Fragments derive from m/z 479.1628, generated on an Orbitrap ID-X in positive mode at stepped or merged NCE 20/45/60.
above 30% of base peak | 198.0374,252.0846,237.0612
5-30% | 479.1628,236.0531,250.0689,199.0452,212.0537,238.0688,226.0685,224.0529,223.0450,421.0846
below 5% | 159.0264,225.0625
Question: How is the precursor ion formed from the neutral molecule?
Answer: [M]+
Question: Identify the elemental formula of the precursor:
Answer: C30H27N2S2+
Question: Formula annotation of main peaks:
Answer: 252.0846 C16H14NS+, 237.0612 C15H11NS+, 198.0374 C12H8NS+
Question: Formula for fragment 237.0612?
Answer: C15H11NS+
Question: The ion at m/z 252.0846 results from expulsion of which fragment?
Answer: C14H13NS
Question: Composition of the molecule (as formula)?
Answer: C30H27N2S2+
Question: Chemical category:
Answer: Organoheterocyclic compounds > Naphthothiazoles
Question: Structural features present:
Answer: aniline nitrogen, thioether, benzene ring, thiazole
Question: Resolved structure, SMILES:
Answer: CCN1C(=CC(C)=Cc2sc3ccc4ccccc4c3[n+]2CC)Sc2ccc3ccccc3c21
